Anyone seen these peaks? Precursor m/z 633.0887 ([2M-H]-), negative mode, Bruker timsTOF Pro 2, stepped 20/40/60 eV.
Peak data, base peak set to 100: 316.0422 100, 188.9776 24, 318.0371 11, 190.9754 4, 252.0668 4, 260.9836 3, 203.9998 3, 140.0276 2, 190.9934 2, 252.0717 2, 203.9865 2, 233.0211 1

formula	C13H16ClNO4S
smiles	C=C(C)CC(NS(=O)(=O)c1ccc(C)cc1Cl)C(=O)O
